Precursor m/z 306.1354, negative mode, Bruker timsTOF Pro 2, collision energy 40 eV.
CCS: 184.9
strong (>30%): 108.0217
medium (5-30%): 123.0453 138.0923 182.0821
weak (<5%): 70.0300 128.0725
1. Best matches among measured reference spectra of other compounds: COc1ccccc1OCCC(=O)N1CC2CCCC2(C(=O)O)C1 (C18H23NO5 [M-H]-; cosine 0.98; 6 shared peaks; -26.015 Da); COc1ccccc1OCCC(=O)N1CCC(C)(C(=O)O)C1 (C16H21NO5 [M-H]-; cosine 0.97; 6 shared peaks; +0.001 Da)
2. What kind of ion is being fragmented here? [M-H]-
3. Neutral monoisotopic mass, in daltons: 307.1420
4. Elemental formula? C16H21NO5
5. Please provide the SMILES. COc1ccccc1OCCC(=O)N1CCCC(C(=O)O)C1
